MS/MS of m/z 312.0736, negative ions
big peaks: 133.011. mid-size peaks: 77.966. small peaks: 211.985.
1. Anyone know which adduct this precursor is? [M-H]-
2. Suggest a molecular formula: C14H19NO3S2
3. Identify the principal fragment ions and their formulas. 133.011 C8H5S-; 77.966 NO2S-
4. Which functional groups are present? alcohol; sulfonamide; benzene ring; thiophene
5. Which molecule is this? N-(2-hydroxy-2,3-dimethylbutyl)-1-benzothiophene-2-sulfonamide
6. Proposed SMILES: CC(C)C(C)(O)CNS(=O)(=O)c1cc2ccccc2s1
7. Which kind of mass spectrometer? Bruker timsTOF Pro 2
8. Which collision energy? 60 eV
9. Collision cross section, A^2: 173.3
